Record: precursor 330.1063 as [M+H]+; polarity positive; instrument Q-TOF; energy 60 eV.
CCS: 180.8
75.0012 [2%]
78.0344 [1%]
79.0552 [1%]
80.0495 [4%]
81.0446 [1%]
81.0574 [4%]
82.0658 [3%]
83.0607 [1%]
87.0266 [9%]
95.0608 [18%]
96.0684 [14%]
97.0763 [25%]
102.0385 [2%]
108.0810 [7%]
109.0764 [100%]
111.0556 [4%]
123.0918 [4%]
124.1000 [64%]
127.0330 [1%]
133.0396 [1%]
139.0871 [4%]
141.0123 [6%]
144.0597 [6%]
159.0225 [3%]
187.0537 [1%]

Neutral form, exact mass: 329.0980. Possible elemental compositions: C16H18ClF2NO2 (-1.2 ppm), C13H25Cl2NO2S (+2.2 ppm), C12H25ClNO3PS (+2.7 ppm), C12H19N5O2S2 (+3.1 ppm), C10H19NO11 (+9.8 ppm); 62 CHNOPSFCl formulas within 10 ppm. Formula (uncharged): C12H19N5O2S2. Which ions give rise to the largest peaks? 124.1000 C7H12N2+, 109.0764 C6H9N2+, 97.0763 C5H9N2+. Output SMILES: CCn1nc(C)c(S(=O)(=O)Nc2nnc(C(C)C)s2)c1C. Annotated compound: 1-ethyl-3,5-dimethyl-N-[5-(propan-2-yl)-1,3,4-thiadiazol-2-yl]-1H-pyrazole-4-sulfonamide.
